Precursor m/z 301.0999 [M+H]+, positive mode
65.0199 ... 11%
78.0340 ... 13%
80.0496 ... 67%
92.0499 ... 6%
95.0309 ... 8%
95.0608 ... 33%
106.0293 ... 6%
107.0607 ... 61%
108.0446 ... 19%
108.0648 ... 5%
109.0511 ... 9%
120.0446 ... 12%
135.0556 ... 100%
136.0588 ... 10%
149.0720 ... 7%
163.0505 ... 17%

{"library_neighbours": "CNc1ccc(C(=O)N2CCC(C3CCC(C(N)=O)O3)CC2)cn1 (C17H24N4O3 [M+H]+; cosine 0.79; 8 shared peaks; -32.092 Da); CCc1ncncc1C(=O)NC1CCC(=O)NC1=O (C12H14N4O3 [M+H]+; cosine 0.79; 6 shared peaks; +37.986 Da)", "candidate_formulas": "C13H14F2N2O4 (+1.5 ppm), C14H10F2N6 (-2.9 ppm), C13H18Cl2N4 (+5.9 ppm), C8H17FN4O5S (+7.5 ppm); 48 CHNOPSFCl formulas within 10 ppm", "formula": "C13H14F2N2O4", "fragments": "135.0556 C7H7N2O+, 107.0607 C6H7N2+, 80.0496 C5H6N+", "smiles": "O=C(CCOCC(F)F)Nc1ccc2c(c1)OCC(=O)N2", "instrument": "Bruker timsTOF Pro 2", "collision_energy": "60 eV", "ccs": "167.7"}
